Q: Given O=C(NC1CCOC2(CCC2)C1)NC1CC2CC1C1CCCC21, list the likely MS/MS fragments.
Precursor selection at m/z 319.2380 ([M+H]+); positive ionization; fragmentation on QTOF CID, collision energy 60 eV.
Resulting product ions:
65.0385,0.10(C5H5+) 67.0548,0.49(C5H7+) 69.0701,0.05(C5H9+) 71.0480,0.04(C4H7O+) 74.0601,0.46(C3H8NO+)
77.0385,0.56(C6H5+) 79.0543,1.00(C6H7+) 81.0700,0.52(C6H9+) 91.0546,0.45(C7H7+) 93.0699,0.50(C7H9+)
95.0857,0.38(C7H11+) 105.0695,0.09(C8H9+) 107.0858,0.30(C8H11+) 135.1173,0.40(C10H15+) 195.1494,0.03(C11H19N2O+)
